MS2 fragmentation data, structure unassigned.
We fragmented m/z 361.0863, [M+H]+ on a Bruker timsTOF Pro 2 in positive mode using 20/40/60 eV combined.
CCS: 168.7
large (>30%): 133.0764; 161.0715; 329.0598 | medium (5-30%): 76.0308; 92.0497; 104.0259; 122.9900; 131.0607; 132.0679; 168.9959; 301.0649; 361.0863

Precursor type [M+H]+; M(neutral) = 361.0863 - 1.0073 = 360.0790 Da.
Candidate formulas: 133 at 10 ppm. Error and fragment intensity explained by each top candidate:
C16H14FN4O3P +0.7 ppm, 95%
C10H16N8O3S2 +1.0 ppm, 97%
C17H16N2O5S +2.9 ppm, 97%
Coverage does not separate C17H16N2O5S from C10H16N8O3S2; the formula is C17H16N2O5S (+2.9 ppm, RDBE 11).
Interpreting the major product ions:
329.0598 C16H13N2O4S+, loss of methanol (CH4O)
301.0649 C15H13N2O3S+, loss of C2H4O2
168.9959 C7H5O3S+, loss of C10H12N2O2
161.0715 C9H9N2O+, loss of C8H8O4S
133.0764 C8H9N2+, loss of C9H8O5S
131.0607 C8H7N2+, loss of C9H10O5S
92.0497 C6H6N+, loss of C11H11NO5S
Formula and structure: C17H16N2O5S; COC(=O)c1cccc(S(=O)(=O)N2CC(=O)N(C)c3ccccc32)c1
